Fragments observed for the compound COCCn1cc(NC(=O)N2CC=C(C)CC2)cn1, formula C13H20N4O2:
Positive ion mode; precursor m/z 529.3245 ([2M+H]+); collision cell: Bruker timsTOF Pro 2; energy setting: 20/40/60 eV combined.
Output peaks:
(265.166) 1.00 [C13H21N4O2+]
(197.105) 0.04 [C8H13N4O2+]
(168.077) 0.43 [C7H10N3O2+]
(136.051) 0.13 [C6H6N3O+]
(98.097) 0.05 [C6H12N+]
Ion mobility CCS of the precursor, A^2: 234.4
